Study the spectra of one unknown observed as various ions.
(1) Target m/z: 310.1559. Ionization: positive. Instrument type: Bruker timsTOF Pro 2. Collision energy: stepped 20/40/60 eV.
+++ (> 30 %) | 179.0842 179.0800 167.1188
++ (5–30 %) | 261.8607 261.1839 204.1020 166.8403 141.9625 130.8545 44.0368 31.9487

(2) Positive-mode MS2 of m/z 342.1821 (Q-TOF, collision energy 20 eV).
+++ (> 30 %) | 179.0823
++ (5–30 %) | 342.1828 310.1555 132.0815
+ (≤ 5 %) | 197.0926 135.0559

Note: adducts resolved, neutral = 341.1748 from 310.1559 as [M+H-CH3OH]+; 341.1748 from 342.1821 as [M+H]+.
Write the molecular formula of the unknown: C19H23N3O3. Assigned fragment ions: from the [M+H-CH3OH]+ precursor, 179.0800 C9H11N2O2+. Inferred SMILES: COC1(c2ccccc2)CN(C(=O)c2n[nH]c3c2CC(C)OC3C)C1.
